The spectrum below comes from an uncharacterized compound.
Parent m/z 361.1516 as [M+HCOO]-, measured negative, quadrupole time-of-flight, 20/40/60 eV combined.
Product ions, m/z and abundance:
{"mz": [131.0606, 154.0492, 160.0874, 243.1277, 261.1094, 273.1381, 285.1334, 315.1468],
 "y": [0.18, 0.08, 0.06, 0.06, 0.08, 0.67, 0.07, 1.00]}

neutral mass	316.1535
precursor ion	C17H21N4O5-
formula	C16H20N4O3
rdbe	9
smiles	CC(=O)N1CCOCC1C(=O)NCc1cn2c(C)cccc2n1
